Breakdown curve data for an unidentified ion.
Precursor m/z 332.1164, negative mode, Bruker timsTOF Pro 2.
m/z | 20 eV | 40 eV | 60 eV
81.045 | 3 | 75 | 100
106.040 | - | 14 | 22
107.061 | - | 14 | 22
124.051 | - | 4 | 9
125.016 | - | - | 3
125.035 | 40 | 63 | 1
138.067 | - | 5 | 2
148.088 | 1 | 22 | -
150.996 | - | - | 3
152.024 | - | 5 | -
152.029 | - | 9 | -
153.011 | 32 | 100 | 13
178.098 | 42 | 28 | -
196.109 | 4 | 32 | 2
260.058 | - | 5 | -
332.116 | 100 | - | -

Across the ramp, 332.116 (C17H19ClN3O2-) is the base peak at the low end and 81.045 (C4H5N2-) at the high end.
{"adduct": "[M-H]-", "fragments": "196.109 C9H14N3O2-, 178.098 C9H12N3O-, 153.011 C8H6ClO-, 148.088 C8H10N3-, 106.040 C5H4N3-, 81.045 C4H5N2-", "formula": "C17H20ClN3O2", "smiles": "O=C(c1nc[nH]c1C)N1CC(c2cccc(Cl)c2)OCC1(C)C"}
